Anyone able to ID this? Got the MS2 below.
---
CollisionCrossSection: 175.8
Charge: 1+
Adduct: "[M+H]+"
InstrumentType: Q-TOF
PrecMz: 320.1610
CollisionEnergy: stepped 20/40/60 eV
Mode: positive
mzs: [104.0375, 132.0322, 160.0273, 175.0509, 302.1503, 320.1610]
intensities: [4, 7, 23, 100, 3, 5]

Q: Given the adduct [M+H]+, what is the neutral mass? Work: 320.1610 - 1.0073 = 319.1537 Da.
Within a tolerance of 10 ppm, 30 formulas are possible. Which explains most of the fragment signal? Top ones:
C8H23ClFN7O3 +0.7 ppm, 75%
C16H21N3O4 +1.6 ppm, 100%
C13H25ClF3NO2 +3.5 ppm, 92%
C12H25F3NO3P +4.1 ppm, 97%
Most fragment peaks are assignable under C16H21N3O4, so it is kept (+1.6 ppm, RDBE 8).
Fragment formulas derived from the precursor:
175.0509 C9H7N2O2+, loss of C7H15NO2
160.0273 C8H4N2O2+, loss of C8H18NO2
132.0322 C7H4N2O+, loss of C9H18NO3
104.0375 C6H4N2+, loss of C10H18NO4
Q: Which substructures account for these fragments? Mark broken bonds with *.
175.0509 *C(=O)c1cnn2cccc(OC)c12
160.0273 *Oc1cccn2ncc(C(*)=O)c12
132.0322 *Oc1cccn2ncc(*)c12
Correct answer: COc1cccn2ncc(C(=O)NCCC3(O)CCCOC3)c12 with formula C16H21N3O4
